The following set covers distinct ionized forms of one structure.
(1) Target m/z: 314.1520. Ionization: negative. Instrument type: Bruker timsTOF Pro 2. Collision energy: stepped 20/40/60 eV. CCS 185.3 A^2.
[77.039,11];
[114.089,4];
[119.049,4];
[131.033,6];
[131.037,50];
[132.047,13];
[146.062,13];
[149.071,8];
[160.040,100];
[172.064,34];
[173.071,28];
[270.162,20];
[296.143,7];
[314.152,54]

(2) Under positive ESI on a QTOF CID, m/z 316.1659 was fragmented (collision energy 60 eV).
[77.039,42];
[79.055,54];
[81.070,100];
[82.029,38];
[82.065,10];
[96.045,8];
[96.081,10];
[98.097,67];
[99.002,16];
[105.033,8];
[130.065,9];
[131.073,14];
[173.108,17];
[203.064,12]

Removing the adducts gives 315.1593 from 314.1520 as [M-H]-; 315.1586 from 316.1659 as [M+H]+.
Formula	C17H21N3O3
Fragments	from the [M+H]+ precursor, 98.097 C6H12N+; 82.029 C4H4NO+; 81.070 C6H9+; 79.055 C6H7+; 77.039 C6H5+
Smiles	Cc1noc(-c2ccccc2)c1NC(=O)N1CC(C)CC(O)C1
